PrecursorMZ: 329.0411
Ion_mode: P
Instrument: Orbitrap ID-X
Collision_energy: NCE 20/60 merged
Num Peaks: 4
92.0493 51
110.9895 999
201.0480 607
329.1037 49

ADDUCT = [M+H]+
CANDIDATE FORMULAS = C16H12N2O2S2 (-0.6 ppm), C15H12Cl2F2N2 (-2.2 ppm), C13H13FN2O3S2 (-4.1 ppm), C10H14ClF5O2S (+4.6 ppm); 58 CHNOPSFCl formulas within 5 ppm
FORMULA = C16H12N2O2S2
FRAGMENTS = 201.0480 C11H9N2S+; 110.9895 C5H3OS+; 92.0493 C6H6N+
SMILES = O=C(Nc1ccccc1NC(=O)c1cccs1)c1cccs1
